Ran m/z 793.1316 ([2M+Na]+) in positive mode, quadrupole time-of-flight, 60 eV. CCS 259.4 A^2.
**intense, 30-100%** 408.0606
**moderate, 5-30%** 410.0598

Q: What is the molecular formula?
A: C16H14F3N3O3S
